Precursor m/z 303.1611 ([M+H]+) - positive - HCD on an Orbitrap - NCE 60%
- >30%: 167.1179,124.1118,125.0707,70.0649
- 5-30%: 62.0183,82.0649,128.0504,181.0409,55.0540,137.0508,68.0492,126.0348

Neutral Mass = 302.1543
Formula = C16H19FN4O
Diagnostic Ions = 70.0649 = pyrrolinium (proline/pyrrolidine immonium)
Smiles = CC1CN(C2CC2)CC1NC(=O)c1ncc2c(F)cccn12
